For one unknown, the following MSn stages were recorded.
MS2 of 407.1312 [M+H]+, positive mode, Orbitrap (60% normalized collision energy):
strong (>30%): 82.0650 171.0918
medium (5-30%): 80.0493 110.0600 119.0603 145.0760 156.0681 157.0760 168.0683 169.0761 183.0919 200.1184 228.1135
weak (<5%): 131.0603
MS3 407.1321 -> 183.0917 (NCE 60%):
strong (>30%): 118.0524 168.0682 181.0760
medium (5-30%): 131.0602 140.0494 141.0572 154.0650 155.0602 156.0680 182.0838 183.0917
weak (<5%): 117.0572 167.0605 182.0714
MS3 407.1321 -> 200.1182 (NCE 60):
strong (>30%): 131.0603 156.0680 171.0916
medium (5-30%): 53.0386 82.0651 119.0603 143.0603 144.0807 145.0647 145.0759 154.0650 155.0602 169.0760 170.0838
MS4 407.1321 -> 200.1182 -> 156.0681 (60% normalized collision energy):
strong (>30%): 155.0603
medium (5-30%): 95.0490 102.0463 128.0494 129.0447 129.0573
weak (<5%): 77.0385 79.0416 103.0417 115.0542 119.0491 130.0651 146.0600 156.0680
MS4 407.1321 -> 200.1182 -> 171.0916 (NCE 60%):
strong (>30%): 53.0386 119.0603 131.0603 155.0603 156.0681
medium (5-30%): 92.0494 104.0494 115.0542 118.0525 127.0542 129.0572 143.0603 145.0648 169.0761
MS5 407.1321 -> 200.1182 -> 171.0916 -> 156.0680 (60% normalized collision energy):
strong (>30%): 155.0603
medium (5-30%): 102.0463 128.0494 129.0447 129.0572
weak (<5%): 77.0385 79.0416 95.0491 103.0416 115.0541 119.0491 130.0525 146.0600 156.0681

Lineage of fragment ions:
C22H17F2N4O2+ -(C10H6F2N2O2)-> C12H11N2+
C22H17F2N4O2+ -(C10H3F2NO2)-> C12H14N3+ -(C2H6N)-> C10H8N2+
C22H17F2N4O2+ -(C10H3F2NO2)-> C12H14N3+ -(CH3N)-> C11H11N2+ -(CH3)-> C10H8N2+
formula	C22H16F2N4O2
smiles	C#Cc1cc(F)c(NC(=O)C(=O)N2CC=C(c3c[nH]c4ncccc34)CC2)c(F)c1
